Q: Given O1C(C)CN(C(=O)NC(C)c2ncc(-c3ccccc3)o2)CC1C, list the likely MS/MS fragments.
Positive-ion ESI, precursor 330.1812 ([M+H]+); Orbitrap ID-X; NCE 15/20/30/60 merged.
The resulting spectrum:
55.0176 = 0.15
56.0128 = 0.08
98.0961 = 0.07
115.0540 = 0.05
116.1068 = 0.29
117.0697 = 0.50
161.0709 = 0.12
172.0758 = 1.00
183.1131 = 0.07
215.0817 = 0.41
243.1134 = 0.06
330.1818 = 0.11
